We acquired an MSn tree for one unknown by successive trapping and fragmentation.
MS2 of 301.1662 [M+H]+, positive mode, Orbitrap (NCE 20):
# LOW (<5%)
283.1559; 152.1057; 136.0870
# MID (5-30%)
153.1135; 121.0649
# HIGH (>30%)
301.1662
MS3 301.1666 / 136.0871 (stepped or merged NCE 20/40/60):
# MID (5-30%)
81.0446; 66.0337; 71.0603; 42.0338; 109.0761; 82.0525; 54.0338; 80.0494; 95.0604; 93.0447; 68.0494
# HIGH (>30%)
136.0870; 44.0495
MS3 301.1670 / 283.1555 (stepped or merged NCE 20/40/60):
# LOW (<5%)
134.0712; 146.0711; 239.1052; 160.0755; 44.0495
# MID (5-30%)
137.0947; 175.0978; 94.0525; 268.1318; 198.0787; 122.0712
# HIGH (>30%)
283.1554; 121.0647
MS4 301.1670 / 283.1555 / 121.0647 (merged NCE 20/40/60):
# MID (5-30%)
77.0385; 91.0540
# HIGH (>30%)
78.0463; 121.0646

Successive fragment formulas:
C16H21N4O2+, minus C9H11NO2 gives C7H10N3+
C16H21N4O2+, minus H2O gives C16H19N4O+, minus C8H10N4 gives C8H9O+
Which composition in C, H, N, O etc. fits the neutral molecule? C16H20N4O2. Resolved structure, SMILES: COc1ccc(CC(=O)NCc2ccnc(N(C)C)n2)cc1.
